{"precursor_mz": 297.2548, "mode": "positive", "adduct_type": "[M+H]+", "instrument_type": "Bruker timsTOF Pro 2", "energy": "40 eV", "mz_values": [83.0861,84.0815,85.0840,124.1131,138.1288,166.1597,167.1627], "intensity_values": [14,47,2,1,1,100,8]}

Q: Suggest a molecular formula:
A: C17H32N2O2
Q: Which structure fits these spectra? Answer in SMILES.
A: CC1OCCC1(O)CNC1CCN(C2CCCCC2)CC1
Q: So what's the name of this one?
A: 3-{[(1-cyclohexylpiperidin-4-yl)amino]methyl}-2-methyloxolan-3-ol
